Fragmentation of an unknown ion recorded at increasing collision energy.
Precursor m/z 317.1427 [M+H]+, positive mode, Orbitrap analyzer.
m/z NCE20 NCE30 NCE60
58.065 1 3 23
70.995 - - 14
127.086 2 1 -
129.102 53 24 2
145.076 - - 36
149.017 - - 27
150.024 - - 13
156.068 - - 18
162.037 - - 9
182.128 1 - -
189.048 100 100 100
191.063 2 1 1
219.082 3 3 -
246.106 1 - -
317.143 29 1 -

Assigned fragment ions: 189.048 C10H9N2S+, 150.024 C7H6N2S+, 149.017 C7H5N2S+, 129.102 C6H13N2O+, 58.065 C3H8N+
State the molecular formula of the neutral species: C16H20N4OS
Structure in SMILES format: CN1CCC(N(C)Cc2csc(Nc3ccccc3)n2)C1=O
